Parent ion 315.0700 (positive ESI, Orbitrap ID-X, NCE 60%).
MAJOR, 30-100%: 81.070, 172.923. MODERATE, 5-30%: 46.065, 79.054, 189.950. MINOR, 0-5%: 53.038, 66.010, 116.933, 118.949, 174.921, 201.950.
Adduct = [M+H]+
Neutral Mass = 314.0630
Precursor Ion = C13H20BrN2O2+
Formula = C13H19BrN2O2
Groups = amide, tertiary amine, furan, aryl bromide
Smiles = CN(C)C1(CNC(=O)c2ccc(Br)o2)CCCC1
